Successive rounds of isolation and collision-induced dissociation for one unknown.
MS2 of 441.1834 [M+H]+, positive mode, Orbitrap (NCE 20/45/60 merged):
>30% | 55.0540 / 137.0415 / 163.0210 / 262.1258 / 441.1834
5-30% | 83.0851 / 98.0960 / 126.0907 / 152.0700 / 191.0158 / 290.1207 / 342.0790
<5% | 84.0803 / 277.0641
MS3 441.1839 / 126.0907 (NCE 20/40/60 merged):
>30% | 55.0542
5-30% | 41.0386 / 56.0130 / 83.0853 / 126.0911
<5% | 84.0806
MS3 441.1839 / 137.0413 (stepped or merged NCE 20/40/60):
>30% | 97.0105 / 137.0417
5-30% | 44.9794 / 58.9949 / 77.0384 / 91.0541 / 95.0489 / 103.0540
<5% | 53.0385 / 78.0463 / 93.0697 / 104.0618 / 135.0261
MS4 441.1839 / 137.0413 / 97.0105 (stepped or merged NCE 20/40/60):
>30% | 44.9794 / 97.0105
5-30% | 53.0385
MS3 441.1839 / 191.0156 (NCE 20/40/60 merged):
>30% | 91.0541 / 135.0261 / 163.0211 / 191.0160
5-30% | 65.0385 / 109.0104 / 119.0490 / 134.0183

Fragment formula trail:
C24H29N2O4S+, minus C17H17NO3S gives C7H12NO+
C24H29N2O4S+, minus C16H20N2O4 gives C8H9S+, minus C3H4 gives C5H5S+
C24H29N2O4S+, minus C14H22N2O2 gives C10H7O2S+
FORMULA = C24H28N2O4S
SMILES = CC1CCN(C(=O)c2cc3c(s2)CCC(C(=O)Nc2ccc4c(c2)OCCO4)C3)CC1
